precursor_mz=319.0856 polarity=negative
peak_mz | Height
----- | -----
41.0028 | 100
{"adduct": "[M-H]-", "neutral_mass": "320.0928", "formula": "C16H17ClN2O3", "smiles": "C1CC(C)(NC(=O)c2cc(-c3cccc(Cl)c3)no2)CCO1", "instrument": "Orbitrap ID-X", "collision_energy": "NCE 30%"}
